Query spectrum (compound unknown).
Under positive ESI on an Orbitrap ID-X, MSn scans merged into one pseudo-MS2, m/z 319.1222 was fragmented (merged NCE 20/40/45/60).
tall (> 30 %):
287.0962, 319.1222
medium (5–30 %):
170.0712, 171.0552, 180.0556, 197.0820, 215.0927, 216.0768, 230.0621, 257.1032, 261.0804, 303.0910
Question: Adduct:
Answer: [M+H]+
Question: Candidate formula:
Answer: C15H18N4O2S
Question: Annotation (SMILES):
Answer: c1(NC(C)=O)ccc(OC)c(Nc2nc(SC)ncc2C)c1
Question: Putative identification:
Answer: N-(4-methoxy-3-{[5-methyl-2-(methylsulfanyl)pyrimidin-4-yl]amino}phenyl)acetamide
